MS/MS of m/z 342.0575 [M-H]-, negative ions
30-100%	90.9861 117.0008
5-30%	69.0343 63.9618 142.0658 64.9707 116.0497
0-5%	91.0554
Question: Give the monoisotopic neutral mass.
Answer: 343.0645
Question: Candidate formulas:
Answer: C15H18ClNO4S (+0.8 ppm), C15H11FN5O2P (+3.9 ppm), C8H15ClFN7O3S (+5.3 ppm), C19H10ClN5 (+6.7 ppm), C10H18FN3O5S2 (-7.0 ppm); 100 CHNOPSFCl formulas within 10 ppm
Question: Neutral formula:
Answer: C15H18ClNO4S
Question: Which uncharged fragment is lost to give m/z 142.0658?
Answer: C5H9ClO4S
Question: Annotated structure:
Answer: c1(Cl)cccc(C(=O)O)c1CN(C1CC1)C1CCS(=O)(=O)C1
Question: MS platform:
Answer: Bruker timsTOF Pro 2
Question: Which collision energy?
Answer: 60 eV
Question: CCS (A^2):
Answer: 172.9
